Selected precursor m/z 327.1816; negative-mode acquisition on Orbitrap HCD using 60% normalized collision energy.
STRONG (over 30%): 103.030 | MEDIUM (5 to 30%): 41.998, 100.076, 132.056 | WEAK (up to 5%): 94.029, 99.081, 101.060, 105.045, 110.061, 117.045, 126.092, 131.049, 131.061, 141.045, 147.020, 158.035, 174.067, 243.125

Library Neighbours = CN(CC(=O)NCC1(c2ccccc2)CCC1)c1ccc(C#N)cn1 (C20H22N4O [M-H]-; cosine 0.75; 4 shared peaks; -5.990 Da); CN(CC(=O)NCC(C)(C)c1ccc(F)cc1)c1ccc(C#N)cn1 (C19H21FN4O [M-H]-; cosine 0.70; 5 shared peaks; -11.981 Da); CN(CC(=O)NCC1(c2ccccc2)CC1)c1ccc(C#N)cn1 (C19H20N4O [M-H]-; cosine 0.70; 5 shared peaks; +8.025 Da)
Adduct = [M-H]-
Neutral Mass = 328.1899
Formula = C18H24N4O2
Precursor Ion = C18H23N4O2-
Fragments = 132.056 C7H6N3-, 126.092 C7H12NO-, 103.030 C6H3N2-, 100.076 C5H10NO-, 41.998 CNO-
Smiles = CCC(C)C(=O)N1CCCC(C(=O)NCc2ccnc(C#N)c2)C1
